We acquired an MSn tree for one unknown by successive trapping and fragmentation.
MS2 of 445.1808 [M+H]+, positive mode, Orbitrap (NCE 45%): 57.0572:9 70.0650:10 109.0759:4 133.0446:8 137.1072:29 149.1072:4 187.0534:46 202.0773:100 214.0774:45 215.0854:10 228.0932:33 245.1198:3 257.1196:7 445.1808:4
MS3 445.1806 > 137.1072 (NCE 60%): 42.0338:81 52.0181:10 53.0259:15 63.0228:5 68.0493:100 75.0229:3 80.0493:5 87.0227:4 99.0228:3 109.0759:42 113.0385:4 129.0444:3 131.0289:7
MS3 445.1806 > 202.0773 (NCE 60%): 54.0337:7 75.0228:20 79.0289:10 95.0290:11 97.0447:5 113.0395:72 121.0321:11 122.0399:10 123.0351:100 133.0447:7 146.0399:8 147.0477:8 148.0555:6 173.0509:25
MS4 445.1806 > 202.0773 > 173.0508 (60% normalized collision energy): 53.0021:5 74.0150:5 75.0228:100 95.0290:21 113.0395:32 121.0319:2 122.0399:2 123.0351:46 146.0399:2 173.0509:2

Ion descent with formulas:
C21H26FN6O2S+ -(C10H17N3O2S)-> C11H9FN3+ -(CH3N)-> C10H6FN2+
1. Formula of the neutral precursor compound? C21H25FN6O2S
2. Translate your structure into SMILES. CCn1nc(C)c(S(=O)(=O)N(C)C2CN(c3ccc(-c4ccc(F)cc4)nn3)C2)c1C
